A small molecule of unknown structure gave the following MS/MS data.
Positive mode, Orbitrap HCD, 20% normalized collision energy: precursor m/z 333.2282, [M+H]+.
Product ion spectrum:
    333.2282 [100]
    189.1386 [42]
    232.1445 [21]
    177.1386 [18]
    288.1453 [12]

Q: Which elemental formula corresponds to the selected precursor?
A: C18H29N4O2+
Q: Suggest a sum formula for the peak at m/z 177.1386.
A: C11H17N2+
Q: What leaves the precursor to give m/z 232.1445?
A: C5H11NO
Q: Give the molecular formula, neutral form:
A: C18H28N4O2
Q: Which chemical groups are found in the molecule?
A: alcohol, urea, pyridine, piperidine
Q: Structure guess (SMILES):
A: CC1CCN(c2ccc(CNC(=O)N3CCC(O)CC3)cn2)CC1
